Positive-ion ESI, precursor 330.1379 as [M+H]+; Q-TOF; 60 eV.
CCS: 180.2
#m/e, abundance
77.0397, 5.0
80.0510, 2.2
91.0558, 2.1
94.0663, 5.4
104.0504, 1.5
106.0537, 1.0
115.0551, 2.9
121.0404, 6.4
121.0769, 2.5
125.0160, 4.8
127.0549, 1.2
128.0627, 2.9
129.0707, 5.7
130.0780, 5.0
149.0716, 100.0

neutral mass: 329.1295
precursor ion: C18H21ClN3O+
fragments: 149.0716 C8H9N2O+, 130.0780 C10H10+, 129.0707 C10H9+, 121.0404 C6H5N2O+, 77.0397 C6H5+
formula: C18H20ClN3O
smiles: O=C(c1[nH]nc2c1CCCC2)N1CCCC1c1ccc(Cl)cc1
name: 3-[2-(4-chlorophenyl)pyrrolidine-1-carbonyl]-4,5,6,7-tetrahydro-2H-indazole
